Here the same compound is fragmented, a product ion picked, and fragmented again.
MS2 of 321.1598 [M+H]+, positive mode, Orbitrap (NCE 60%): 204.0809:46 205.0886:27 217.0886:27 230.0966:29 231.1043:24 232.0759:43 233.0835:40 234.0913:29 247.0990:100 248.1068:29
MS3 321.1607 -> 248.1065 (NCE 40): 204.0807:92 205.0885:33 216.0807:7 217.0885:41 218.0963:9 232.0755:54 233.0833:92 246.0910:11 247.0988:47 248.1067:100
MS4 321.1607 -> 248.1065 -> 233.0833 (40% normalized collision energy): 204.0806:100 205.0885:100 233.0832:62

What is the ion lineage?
C20H21N2O2+ -(C3H7NO)-> C17H14NO+ -(CH3)-> C16H11NO+
Chemical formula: C20H20N2O2. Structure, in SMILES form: COc1cccc(-c2[nH]c3ccccc3c2C2CCC(=O)N2C)c1.
